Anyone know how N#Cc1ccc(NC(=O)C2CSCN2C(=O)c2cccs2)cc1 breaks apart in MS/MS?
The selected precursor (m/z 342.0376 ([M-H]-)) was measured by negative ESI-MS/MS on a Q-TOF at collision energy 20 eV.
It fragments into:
**large (> 30 %)** 203.028 [C10H7N2OS-] 342.037 [C16H12N3O2S2-]
**medium (5–30 %)** 84.975 [C3HOS-] 117.046 [C7H5N2-] 165.997 [C7H4NO2S-] 169.974 [C6H4NOS2-] 212.046 [C11H6N3O2-] 296.049 [C15H10N3O2S-]
**small (≤ 5 %)** 152.018 [C7H6NOS-] 227.028 [C12H7N2OS-]
Collision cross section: 180.5
